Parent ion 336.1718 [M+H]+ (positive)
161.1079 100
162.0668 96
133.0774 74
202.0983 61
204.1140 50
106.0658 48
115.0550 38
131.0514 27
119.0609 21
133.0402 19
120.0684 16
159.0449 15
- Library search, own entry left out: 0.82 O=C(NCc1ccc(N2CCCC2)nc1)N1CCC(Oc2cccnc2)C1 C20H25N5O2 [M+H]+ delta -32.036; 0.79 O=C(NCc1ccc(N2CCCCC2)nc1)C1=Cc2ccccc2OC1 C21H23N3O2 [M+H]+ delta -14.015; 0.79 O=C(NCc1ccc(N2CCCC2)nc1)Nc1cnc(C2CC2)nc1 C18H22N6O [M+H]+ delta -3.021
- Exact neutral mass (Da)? 335.1634
- What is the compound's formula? C20H21N3O2
- Give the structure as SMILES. O=C(NCc1ccc(N2CCCC2)nc1)C1=Cc2ccccc2OC1
- Name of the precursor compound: N-{[6-(pyrrolidin-1-yl)pyridin-3-yl]methyl}-2H-chromene-3-carboxamide
- Which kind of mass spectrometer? Bruker timsTOF Pro 2
- Collision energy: 60 eV
- CCS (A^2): 189.7
